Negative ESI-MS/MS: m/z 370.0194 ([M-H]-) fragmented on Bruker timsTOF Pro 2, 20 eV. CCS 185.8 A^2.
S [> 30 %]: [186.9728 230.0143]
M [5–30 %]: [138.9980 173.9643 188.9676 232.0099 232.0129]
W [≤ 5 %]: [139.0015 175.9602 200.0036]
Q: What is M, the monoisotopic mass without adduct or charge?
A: 371.0262
Q: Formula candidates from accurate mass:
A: C10H18Cl2F2NO5P (-0.3 ppm), C15H15Cl2N3O2S (+1.3 ppm), C16H12F3NO2S2 (+1.4 ppm), C11H7F2N7O4S (+5.0 ppm), C9H9F4N7OS2 (+5.6 ppm); 161 CHNOPSFCl formulas within 10 ppm
Q: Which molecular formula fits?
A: C15H15Cl2N3O2S
Q: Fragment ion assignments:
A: 230.0143 C10H10Cl2NO-, 186.9728 C8H5Cl2O-, 138.9980 C5H3N2OS-
Q: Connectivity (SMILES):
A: O=C(NCc1nccs1)N1CCOC(c2ccc(Cl)c(Cl)c2)C1
Q: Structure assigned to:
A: 2-(3,4-dichlorophenyl)-N-[(1,3-thiazol-2-yl)methyl]morpholine-4-carboxamide
